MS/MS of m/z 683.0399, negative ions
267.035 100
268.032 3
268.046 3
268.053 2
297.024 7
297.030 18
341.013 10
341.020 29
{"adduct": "[2M-H]-", "neutral_mass": "342.0245", "formula": "C15H10N4O2S2", "rdbe": "13", "smiles": "c1ccsc1-c1nc2c3ccccc3nc(SCC(=O)O)n2n1", "instrument": "Bruker timsTOF Pro 2", "collision_energy": "20 eV", "ccs": "242.0"}
